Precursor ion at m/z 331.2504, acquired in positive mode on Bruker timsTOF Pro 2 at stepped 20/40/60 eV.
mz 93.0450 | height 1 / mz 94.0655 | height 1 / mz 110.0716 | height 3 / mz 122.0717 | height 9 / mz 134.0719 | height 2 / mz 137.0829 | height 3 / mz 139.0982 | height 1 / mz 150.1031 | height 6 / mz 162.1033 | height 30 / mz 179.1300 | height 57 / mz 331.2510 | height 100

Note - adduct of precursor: [M+H]+
Formulas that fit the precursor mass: C18H35ClN2O (-2.0 ppm), C19H30N4O (+3.5 ppm), C9H28F2N10O (+4.7 ppm), C18H34O5 (+7.6 ppm); 10 CHNOPSFCl formulas within 10 ppm
Identify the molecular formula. C19H30N4O
Determine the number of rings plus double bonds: 7
Substructures: amide
Resolved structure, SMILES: CC1(C)CCC(CC(=O)NCc2nnc(C3CC3)n2C2CC2)CC1
Title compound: N-[(4,5-dicyclopropyl-4H-1,2,4-triazol-3-yl)methyl]-2-(4,4-dimethylcyclohexyl)acetamide
